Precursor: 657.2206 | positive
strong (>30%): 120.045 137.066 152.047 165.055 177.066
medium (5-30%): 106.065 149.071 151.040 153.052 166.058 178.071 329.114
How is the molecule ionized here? [2M+H]+
Which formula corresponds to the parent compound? C17H16N2O5
For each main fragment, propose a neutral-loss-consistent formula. 329.114 C17H17N2O5+; 177.066 C9H9N2O2+; 165.055 C9H9O3+; 151.040 C8H7O3+; 120.045 C7H6NO+
Functional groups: amide; benzene ring
Compound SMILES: NC(=O)c1ccc(NC(=O)COc2ccc3c(c2)OCCO3)cc1
MS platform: Bruker timsTOF Pro 2
Energy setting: 60 eV
CCS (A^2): 244.8
